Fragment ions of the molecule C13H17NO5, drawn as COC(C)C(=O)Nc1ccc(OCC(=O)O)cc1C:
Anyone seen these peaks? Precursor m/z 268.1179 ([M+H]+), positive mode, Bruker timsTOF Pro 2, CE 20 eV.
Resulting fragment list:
strong (>30%): 162.092 [C10H12NO+] 182.082 [C9H12NO3+] 190.087 [C11H12NO2+]
medium (5-30%): 134.097 [C9H12N+] 160.076 [C10H10NO+] 176.071 [C10H10NO2+] 177.079 [C10H11NO2+] 208.097 [C11H14NO3+] 268.119 [C13H18NO5+]
weak (<5%): 132.081 [C9H10N+] 136.076 [C8H10NO+] 222.113 [C12H16NO3+]
CCS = 163.3
